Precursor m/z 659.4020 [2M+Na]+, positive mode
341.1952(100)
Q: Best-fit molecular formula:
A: C17H26N4O2
Q: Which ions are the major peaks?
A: 341.1952 C17H26N4NaO2+
Q: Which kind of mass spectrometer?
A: Bruker timsTOF Pro 2
Q: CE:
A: 40 eV
Q: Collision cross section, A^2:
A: 251.3
